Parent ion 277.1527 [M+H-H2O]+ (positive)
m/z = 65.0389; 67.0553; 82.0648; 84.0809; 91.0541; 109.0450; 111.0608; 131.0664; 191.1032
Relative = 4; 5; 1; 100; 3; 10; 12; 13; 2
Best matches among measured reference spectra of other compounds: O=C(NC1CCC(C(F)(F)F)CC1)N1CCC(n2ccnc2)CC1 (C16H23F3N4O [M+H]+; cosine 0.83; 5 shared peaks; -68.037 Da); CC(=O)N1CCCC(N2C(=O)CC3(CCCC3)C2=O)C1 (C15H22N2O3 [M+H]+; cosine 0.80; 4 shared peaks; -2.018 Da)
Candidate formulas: C14H25F2O2P (-0.1 ppm), C15H25ClF2O (-0.7 ppm), C13H21F3N2O2 (+1.6 ppm), C8H22N8O2S (-9.0 ppm); 21 CHNOPSFCl formulas within 10 ppm
Empirical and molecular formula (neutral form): C13H21F3N2O2
Annotation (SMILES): CC1(O)CC(NC(=O)NC(C2CCCC2)C(F)(F)F)C1
Which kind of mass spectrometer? Bruker timsTOF Pro 2
Energy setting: 40 eV
CCS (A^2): 159.3
